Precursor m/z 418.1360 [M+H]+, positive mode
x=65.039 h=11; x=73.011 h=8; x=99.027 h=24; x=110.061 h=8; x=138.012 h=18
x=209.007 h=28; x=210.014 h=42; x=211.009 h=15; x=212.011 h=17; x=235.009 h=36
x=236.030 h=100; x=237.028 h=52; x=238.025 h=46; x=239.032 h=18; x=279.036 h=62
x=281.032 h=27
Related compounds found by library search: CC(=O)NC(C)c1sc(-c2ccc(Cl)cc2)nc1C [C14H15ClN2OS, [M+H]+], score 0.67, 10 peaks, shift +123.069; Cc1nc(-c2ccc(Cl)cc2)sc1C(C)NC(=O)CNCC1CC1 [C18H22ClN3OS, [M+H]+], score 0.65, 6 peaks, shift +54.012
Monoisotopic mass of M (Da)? 417.1278
Formula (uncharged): C21H24ClN3O2S
Can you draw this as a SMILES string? C#CCN(CC1CCCO1)C(=O)NC(C)c1sc(-c2ccc(Cl)cc2)nc1C
Instrument: Bruker timsTOF Pro 2
Energy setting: 60 eV
Collision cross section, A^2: 205.8
